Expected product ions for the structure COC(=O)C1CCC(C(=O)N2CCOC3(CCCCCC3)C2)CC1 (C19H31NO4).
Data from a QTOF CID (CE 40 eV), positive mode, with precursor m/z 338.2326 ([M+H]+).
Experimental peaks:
67.055,14 <C5H7+>;
79.055,9 <C6H7+>;
81.070,100 <C6H9+>;
109.066,34 <C7H9O+>;
109.102,29 <C8H13+>;
141.092,18 <C8H13O2+>;
153.092,17 <C9H13O2+>;
170.118,12 <C9H16NO2+>;
170.155,76 <C10H20NO+>;
180.103,18 <C10H14NO2+>;
278.212,46 <C17H28NO2+>;
306.207,17 <C18H28NO3+>
Collision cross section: 182.9
